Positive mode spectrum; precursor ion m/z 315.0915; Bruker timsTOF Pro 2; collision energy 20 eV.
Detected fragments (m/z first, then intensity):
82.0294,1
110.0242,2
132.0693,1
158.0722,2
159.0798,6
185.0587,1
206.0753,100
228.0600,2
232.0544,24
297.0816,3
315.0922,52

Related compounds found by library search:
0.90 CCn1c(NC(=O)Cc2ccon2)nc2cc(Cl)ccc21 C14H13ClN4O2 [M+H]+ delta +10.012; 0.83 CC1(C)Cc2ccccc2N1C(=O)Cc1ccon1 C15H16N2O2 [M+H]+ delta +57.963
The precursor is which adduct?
[M+H]+
MolecularFormula:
C15H14N4O2S
Losses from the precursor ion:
H2O (water) to 297.0816
What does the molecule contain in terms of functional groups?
amide; thioether; benzene ring; pyrazole
Best-matching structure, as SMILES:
CSc1cnn(-c2ccccc2)c1NC(=O)Cc1ccon1
